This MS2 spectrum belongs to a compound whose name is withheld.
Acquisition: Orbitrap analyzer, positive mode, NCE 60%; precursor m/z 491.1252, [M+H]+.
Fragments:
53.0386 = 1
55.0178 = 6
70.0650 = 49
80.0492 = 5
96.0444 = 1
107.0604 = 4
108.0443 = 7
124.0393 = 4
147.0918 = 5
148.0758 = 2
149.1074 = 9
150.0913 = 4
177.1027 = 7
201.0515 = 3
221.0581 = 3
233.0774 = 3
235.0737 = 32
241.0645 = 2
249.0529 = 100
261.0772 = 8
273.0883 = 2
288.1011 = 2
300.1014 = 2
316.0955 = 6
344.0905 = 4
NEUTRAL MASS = 490.1174
PRECURSOR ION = C24H22F3N2O4S+
FRAGMENTS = 249.0529 C14H8F3O+, 235.0737 C14H10F3+, 108.0443 C6H6NO+, 80.0492 C5H6N+, 70.0650 C4H8N+
DIAGNOSTIC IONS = 70.0650 = pyrrolinium (proline/pyrrolidine immonium)
FORMULA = C24H21F3N2O4S
GROUPS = ketone; sulfonamide; benzene ring; pyridine; pyrrolidine; trifluoromethyl
SMILES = O=C(Cn1cc(S(=O)(=O)N2CCCC2)ccc1=O)c1ccc(-c2cccc(C(F)(F)F)c2)cc1
NAME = TBOPP
